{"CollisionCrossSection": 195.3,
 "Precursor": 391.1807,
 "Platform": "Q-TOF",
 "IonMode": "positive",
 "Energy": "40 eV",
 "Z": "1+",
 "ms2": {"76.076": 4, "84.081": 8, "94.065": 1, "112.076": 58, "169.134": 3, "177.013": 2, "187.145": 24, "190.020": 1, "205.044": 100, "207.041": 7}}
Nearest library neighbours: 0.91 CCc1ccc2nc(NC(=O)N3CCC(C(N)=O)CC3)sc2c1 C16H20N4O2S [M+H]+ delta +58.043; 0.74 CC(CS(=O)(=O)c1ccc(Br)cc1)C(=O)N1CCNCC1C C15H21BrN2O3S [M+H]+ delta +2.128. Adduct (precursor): [M+H]+. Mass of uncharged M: 390.1726. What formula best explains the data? C19H26N4O3S. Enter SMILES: CCc1ccc2nc(NC(=O)N3CCC(C(=O)NCCCO)CC3)sc2c1.
